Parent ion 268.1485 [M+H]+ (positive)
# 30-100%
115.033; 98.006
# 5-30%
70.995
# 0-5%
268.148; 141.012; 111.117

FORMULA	C13H21N3OS
PRECURSOR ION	C13H22N3OS+
FRAGMENTS	141.012 C5H5N2OS+; 115.033 C4H7N2S+; 98.006 C4H4NS+
SMILES	n1cscc1CNC(=O)NCC1(CC)CCCC1
INSTRUMENT	Bruker timsTOF Pro 2
COLLISION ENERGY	20/40/60 eV combined
CCS	166.8
